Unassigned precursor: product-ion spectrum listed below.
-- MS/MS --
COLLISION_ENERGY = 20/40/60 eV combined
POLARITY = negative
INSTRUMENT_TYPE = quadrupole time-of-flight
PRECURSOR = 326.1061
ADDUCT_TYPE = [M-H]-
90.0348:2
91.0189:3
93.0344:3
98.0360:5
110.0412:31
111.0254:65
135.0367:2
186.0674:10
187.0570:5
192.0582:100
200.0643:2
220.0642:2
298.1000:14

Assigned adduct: [M-H]-. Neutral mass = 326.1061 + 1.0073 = 327.1134 Da.
A 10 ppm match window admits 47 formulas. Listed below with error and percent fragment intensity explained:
C16H14FN5O2 +0.7 ppm, 100%
C13H15F2N5O3 -2.8 ppm, 100%
C11H15ClFN9 +3.3 ppm, 100%
C16H17N5OS -6.1 ppm, 100%
C11H17N7O3S +6.2 ppm, 100%
Product-ion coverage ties C16H14FN5O2 with C13H15F2N5O3; formula assigned as C16H14FN5O2 (+0.7 ppm, RDBE 12).
Consistent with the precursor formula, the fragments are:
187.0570 C12H8FO-, loss of C4H5N5O
111.0254 C6H4FO-, loss of C10H9N5O
Annotation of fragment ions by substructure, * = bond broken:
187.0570 *c1ccccc1Oc1ccccc1F
111.0254 *Oc1ccccc1F
Spectrum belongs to N-{[2-(2-fluorophenoxy)phenyl]methyl}-2-(1H-1,2,3,4-tetrazol-1-yl)acetamide (C16H14FN5O2); structure given as O=C(Cn1cnnn1)NCc1ccccc1Oc1ccccc1F.
